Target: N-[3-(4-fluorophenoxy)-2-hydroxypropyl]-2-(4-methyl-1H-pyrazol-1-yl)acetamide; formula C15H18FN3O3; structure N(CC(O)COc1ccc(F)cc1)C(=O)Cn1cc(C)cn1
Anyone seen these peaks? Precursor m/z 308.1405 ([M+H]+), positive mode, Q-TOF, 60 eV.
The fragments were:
strong (>30%): 77.0387 [C6H5+] 95.0604 [C5H7N2+] 103.0545 [C8H7+]
medium (5-30%): 68.0501 [C4H6N+] 83.0601 [C4H7N2+] 95.0295 [C6H4F+] 109.0451 [C7H6F+] 123.0596 [C8H8F+] 133.0449 [C9H6F+]
weak (<5%): 65.0385 [C5H5+] 75.0225 [C6H3+] 97.0448 [C6H6F+] 101.0391 [C8H5+]
CCS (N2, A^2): 169.7
